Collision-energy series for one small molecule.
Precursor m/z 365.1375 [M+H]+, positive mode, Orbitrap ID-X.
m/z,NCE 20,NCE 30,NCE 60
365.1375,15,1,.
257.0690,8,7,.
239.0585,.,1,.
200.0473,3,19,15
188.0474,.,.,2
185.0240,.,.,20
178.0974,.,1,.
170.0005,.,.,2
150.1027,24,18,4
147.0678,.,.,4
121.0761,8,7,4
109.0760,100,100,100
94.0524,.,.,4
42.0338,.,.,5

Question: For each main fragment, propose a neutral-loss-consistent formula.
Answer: 200.0473 C9H11ClNO2+, 150.1027 C8H12N3+, 109.0760 C6H9N2+
Question: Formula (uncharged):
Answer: C17H21ClN4O3
Question: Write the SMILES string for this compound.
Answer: COc1cc(OC)c(NC(=O)CN2CCc3c(ncn3C)C2)cc1Cl
